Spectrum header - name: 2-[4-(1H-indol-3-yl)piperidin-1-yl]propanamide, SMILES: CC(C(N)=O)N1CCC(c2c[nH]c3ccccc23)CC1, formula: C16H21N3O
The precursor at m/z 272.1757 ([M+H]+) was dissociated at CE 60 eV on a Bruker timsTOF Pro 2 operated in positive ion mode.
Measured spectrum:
84.081(9) "C5H10N+"
115.055(100) "C9H7+"
128.062(22) "C10H8+"
129.070(12) "C10H9+"
130.066(36) "C9H8N+"
142.066(87) "C10H8N+"
154.066(32) "C11H8N+"
155.073(21) "C11H9N+"
168.081(20) "C12H10N+"
170.096(10) "C12H12N+"
CCS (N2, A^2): 168.4
